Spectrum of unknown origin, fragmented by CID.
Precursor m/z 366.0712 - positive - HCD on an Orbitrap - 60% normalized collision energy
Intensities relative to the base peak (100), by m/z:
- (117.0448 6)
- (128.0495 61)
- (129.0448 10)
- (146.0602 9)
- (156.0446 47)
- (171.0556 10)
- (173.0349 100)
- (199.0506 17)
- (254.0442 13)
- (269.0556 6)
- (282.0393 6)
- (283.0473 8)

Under [M+H]+, neutral M equals 366.0712 - 1.0073 = 365.0639 Da.
Taking C19H12FN3O2S from the 72 candidates at 5 ppm (+1.4 ppm error, RDBE 15).
Explaining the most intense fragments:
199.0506 C11H7N2O2+, loss of C8H6FNS
173.0349 C9H5N2O2+, loss of C10H8FNS
171.0556 C10H7N2O+, loss of C9H6FNOS
129.0448 C8H5N2+, loss of C11H8FNO2S
117.0448 C7H5N2+, loss of C12H8FNO2S
Conclusion: Afizagabar, C19H12FN3O2S, CC1=NN=C(c2cc3c(F)cccc3s2)c2cc3oc(=O)[nH]c3cc2C1.
